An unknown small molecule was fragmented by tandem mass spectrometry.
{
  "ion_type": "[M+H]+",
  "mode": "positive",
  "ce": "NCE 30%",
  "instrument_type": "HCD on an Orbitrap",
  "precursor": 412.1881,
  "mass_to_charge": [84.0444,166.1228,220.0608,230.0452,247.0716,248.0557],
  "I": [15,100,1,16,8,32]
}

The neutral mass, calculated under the [M+H]+ assumption, is 412.1881 - 1.0073 = 411.1808 Da.
Formula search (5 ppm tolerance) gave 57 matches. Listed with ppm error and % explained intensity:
C23H21N7O +0.2 ppm, 100%
C15H22F5N7O +0.5 ppm, 100%
C16H31Cl2N5O3 +1.0 ppm, 100%
C15H25N9O3S +1.7 ppm, 100%
C22H25N3O5 +3.4 ppm, 100%
Peak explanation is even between C22H25N3O5 and C23H21N7O. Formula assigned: C22H25N3O5 (+3.4 ppm, RDBE 12).
Main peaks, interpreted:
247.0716 C12H11N2O4+, loss of C10H15NO
230.0452 C12H8NO4+, loss of C10H18N2O
166.1228 C10H16NO+, loss of C12H10N2O4
84.0444 C4H6NO+, loss of C18H20N2O4
Matched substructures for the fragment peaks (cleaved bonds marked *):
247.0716 *NC(=O)c1ncoc1-c1ccc2c(c1)OCCO2
230.0452 *C(=O)c1ncoc1-c1ccc2c(c1)OCCO2
166.1228 *C1CC(=O)N(C2CCCCC2)C1
84.0444 *C1CC(=O)N(*)C1
The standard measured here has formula C22H25N3O5 and structure O=C(NC1CC(=O)N(C2CCCCC2)C1)c1ncoc1-c1ccc2c(c1)OCCO2.
